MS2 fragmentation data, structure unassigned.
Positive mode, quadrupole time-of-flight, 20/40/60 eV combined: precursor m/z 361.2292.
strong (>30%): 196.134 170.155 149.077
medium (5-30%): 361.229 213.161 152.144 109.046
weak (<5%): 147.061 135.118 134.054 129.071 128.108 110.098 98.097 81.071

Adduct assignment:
[M+H]+
Formula:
C21H29FN2O2
Translate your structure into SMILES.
O=C(NC1CCCc2c(F)cccc21)N1CCC(C2CCCCO2)CC1
